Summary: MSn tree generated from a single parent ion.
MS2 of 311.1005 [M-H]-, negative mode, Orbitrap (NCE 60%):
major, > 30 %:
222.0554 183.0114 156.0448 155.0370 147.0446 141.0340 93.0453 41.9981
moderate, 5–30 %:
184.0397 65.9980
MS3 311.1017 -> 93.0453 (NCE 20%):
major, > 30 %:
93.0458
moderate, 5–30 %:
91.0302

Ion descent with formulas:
C15H14F3N2O2- -(C10H9F3O2)-> C5H5N2-
formula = C15H15F3N2O2
smiles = N#CCCCNC(=O)C1Cc2ccccc2OC1C(F)(F)F
